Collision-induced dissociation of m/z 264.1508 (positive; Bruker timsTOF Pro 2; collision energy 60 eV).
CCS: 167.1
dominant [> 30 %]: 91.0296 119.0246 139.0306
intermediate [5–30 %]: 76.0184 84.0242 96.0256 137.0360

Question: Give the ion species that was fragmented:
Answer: [M+H]+
Question: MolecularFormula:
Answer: C14H18FN3O
Question: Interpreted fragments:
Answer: 139.0306 C6H4FN2O+; 119.0246 C6H3N2O+; 96.0256 C5H3FN+; 91.0296 C5H3N2+; 76.0184 C5H2N+
Question: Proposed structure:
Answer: O=C(Nc1ccc(F)nc1)N1CC2(CCCCC2)C1
